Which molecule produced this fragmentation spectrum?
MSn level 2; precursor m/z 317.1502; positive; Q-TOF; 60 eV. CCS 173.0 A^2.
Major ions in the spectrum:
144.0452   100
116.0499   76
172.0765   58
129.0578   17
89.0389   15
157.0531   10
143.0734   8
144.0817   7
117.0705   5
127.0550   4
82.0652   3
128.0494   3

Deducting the [M+H]+ adduct from the precursor gives 317.1502 - 1.0073 = 316.1429 Da.
Candidate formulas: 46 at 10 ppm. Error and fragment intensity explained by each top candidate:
C17H20N2O4 +1.9 ppm, 98%
C15H17FN6O -5.9 ppm, 98%
C7H19ClF2N10 -6.8 ppm, 80%
C10H17FN8O3 +6.8 ppm, 64%
Result: C17H20N2O4 (+1.9 ppm, RDBE 9). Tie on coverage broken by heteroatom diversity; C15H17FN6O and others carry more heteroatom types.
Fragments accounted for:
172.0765 C11H10NO+, loss of C6H11NO3
157.0531 C10H7NO+, loss of C7H14NO3
144.0817 C10H10N+, loss of C7H11NO4
144.0452 C9H6NO+, loss of C8H15NO3
143.0734 C10H9N+, loss of C7H12NO4
129.0578 C9H7N+, loss of C8H14NO4
116.0499 C8H6N+, loss of C9H15NO4
Cleavage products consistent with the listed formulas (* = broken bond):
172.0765 *C(=O)c1cn(CC)c2ccccc12
157.0531 *Cn1cc(C(*)=O)c2ccccc21
144.0817 *c1cn(CC)c2ccccc12
144.0452 *C(=O)c1cn(*)c2ccccc12
Correct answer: CCn1cc(C(=O)N2CCCC(O)(C(=O)O)C2)c2ccccc21 with formula C17H20N2O4
